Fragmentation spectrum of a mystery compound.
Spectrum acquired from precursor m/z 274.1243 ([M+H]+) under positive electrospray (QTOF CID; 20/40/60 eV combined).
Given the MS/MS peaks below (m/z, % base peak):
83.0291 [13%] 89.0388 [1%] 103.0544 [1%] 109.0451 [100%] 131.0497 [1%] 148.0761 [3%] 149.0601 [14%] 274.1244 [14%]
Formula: C16H16FNO2
Smiles: Cc1ccc(C(=O)NCc2ccc(F)cc2)cc1CO
